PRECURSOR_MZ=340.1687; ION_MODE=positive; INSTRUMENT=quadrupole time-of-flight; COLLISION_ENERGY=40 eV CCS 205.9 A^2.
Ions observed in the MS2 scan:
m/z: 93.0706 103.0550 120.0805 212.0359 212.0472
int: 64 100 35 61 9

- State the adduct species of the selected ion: [M+H]+
- What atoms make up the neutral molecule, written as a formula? C16H25N3O3S
- Annotation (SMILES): Cc1cc(S(N)(=O)=O)cc(C(=O)N2CC(C)N(C)CC2C)c1C
- Identify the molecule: 3,4-dimethyl-5-(2,4,5-trimethylpiperazine-1-carbonyl)benzene-1-sulfonamide
